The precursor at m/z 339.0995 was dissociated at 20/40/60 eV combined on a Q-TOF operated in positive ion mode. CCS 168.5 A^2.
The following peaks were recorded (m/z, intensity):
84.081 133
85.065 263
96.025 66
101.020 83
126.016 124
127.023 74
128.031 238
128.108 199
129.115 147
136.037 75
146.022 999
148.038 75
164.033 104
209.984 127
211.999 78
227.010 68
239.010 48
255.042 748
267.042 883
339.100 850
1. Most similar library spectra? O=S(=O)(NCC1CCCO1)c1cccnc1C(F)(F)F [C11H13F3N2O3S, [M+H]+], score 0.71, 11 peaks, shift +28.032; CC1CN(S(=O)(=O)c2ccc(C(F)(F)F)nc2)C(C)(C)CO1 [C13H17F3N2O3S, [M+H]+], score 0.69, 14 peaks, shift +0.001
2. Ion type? [M+H]+
3. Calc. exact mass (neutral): 338.0912
4. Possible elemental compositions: C16H19O6P (+0.9 ppm), C18H23ClS2 (-2.2 ppm), C13H17F3N2O3S (+3.0 ppm), C11H20ClN4O4P (+3.4 ppm), C13H23ClN2O2S2 (+9.7 ppm); 96 CHNOPSFCl formulas within 10 ppm
5. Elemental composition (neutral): C13H17F3N2O3S
6. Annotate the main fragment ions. 267.042 C9H10F3N2O2S+; 255.042 C8H10F3N2O2S+; 146.022 C6H3F3N+; 128.031 C6H4F2N+; 85.065 C5H9O+
7. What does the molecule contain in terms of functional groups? sulfonamide, pyridine, trifluoromethyl
8. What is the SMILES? CCN(CC1CCCO1)S(=O)(=O)c1ccc(C(F)(F)F)nc1
